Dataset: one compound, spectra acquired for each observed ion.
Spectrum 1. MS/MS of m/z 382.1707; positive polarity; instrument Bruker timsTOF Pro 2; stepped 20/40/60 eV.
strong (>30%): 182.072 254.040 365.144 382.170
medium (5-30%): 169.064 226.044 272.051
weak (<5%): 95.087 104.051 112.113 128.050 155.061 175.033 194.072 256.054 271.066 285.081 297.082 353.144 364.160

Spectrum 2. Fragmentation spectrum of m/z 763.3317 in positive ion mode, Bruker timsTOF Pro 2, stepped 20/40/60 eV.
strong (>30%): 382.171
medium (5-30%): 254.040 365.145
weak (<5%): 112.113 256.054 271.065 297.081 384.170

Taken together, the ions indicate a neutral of 381.1634 from 382.1707 as [M+H]+, 381.1622 from 763.3317 as [2M+H]+.
{"formula": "C20H23N5OS", "fragments": "from the [2M+H]+ precursor, 382.171 C20H24N5OS+, 365.145 C20H21N4OS+, 254.040 C13H8N3OS+", "smiles": "C1CC(C(C)N)CN(C(=O)c2csc(-c3cnn(-c4ccccc4)c3)n2)C1"}
